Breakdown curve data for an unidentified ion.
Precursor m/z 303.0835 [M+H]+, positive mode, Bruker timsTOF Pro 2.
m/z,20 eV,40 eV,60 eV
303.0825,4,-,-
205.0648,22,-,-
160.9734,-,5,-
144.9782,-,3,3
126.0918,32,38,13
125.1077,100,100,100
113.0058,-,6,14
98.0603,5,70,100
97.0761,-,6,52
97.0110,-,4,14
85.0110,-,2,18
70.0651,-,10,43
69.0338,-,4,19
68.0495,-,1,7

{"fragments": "205.0648 C7H13N2O3S+, 126.0918 C7H12NO+, 125.1077 C7H13N2+, 98.0603 C5H8NO+, 97.0761 C5H9N2+, 97.0110 C5H5S+, 85.0110 C4H5S+, 70.0651 C4H8N+", "formula": "C12H18N2O3S2", "smiles": "Cc1ccc(S(=O)(=O)NCCCN2CCCC2=O)s1"}
